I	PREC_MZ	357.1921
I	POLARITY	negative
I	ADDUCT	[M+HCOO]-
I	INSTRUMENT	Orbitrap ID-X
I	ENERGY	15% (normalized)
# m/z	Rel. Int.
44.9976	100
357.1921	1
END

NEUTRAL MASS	312.1950
PRECURSOR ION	C19H25N4O3-
FORMULA	C18H24N4O
SMILES	c1(-c2ccnn2C)ccc(CCNC(=O)NC2CCCC2)cc1
NAME	3-cyclopentyl-1-{2-[4-(1-methyl-1H-pyrazol-5-yl)phenyl]ethyl}urea
